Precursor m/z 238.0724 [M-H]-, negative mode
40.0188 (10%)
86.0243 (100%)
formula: C11H13NO5
fragments: 86.0243 C3H4NO2-, 40.0188 C2H2N-
smiles: NC(C(=O)O)C(OCc1ccccc1)C(=O)O
name: Dl-tboa
instrument: Orbitrap ID-X
collision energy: 60% (normalized)
